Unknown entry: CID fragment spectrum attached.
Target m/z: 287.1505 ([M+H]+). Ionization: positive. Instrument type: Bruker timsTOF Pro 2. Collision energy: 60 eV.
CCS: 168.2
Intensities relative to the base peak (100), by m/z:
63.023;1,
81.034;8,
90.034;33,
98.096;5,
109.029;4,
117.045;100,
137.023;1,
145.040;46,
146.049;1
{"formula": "C15H18N4O2", "smiles": "CC1CCN(C(=O)c2cc3cccnc3[nH]2)C(C(N)=O)C1"}
